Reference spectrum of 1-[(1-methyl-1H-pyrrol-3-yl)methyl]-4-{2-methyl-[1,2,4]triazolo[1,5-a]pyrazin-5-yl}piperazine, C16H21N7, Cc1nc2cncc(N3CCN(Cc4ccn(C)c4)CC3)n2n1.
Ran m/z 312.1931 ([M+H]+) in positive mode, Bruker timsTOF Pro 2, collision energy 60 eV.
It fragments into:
94.0655   1.00, 93.0577   0.16, 78.0337   0.09
Collision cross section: 174.6
